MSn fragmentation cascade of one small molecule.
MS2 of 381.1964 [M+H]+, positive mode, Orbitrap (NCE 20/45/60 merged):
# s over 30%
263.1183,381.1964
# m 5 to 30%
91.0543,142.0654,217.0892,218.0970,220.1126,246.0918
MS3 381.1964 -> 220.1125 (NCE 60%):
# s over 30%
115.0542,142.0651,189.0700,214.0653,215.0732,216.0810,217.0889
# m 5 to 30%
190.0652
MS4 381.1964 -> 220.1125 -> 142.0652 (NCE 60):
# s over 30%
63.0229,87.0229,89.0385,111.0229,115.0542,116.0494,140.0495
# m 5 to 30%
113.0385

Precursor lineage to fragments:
C26H25N2O+ -(C10H11NO)-> C16H14N+ -(C6H6)-> C10H8N+
Question: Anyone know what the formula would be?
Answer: C26H24N2O
Question: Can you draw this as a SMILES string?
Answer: CCC(NC(=O)c1c(C)c(-c2ccccc2)nc2ccccc12)c1ccccc1
